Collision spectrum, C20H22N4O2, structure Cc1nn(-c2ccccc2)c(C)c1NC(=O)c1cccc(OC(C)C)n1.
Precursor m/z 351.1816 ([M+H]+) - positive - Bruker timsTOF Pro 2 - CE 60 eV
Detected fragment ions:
m/z 66.035 [11](C4H4N+) 77.040 [48](C6H5+) 78.035 [13](C5H4N+) 94.029 [100](C5H4NO+) 95.061 [10](C5H7N2+) 96.045 [9](C5H6NO+) 104.050 [12](C7H6N+) 118.066 [77](C8H8N+) 130.066 [22] 144.079 [19] 145.077 [20] 169.077 [9](C11H9N2+) 171.091 [22](C11H11N2+) 186.103 [11](C11H12N3+) 214.098 [19](C12H12N3O+).
